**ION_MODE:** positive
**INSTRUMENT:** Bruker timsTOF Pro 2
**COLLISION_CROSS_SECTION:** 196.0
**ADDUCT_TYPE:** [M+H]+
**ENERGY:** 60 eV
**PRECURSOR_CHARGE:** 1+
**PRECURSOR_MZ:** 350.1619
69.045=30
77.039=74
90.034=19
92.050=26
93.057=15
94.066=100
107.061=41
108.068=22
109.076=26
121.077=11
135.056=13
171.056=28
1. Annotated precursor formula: C19H20N5O2+
2. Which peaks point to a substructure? 77.039 = phenyl
3. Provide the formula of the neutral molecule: C19H19N5O2
4. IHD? 13
5. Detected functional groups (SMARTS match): amide, urea, benzene ring, pyrazole
6. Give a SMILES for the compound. N(C(=O)Nc1ccccc1)c1ccc(NC(=O)CCn2cccn2)cc1
